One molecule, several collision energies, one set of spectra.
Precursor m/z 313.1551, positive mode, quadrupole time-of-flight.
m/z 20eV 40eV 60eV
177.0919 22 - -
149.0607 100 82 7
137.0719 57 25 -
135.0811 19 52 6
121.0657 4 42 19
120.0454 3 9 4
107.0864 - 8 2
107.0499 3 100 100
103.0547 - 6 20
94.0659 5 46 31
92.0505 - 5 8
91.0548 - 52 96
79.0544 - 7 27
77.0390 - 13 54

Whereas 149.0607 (C9H9O2+) is the most intense fragment under gentle conditions, 107.0499 (C7H7O+) prevails under harsh ones.
1. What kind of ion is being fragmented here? [M+H]+
2. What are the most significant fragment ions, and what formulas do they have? 177.0919 C11H13O2+; 149.0607 C9H9O2+; 137.0719 C7H9N2O+; 135.0811 C9H11O+; 121.0657 C8H9O+; 107.0499 C7H7O+; 103.0547 C8H7+; 94.0659 C6H8N+
3. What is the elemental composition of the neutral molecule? C18H20N2O3
4. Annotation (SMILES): CCOc1ccccc1CCC(=O)Nc1cccc(C(N)=O)c1
5. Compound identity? 3-[3-(2-ethoxyphenyl)propanamido]benzamide
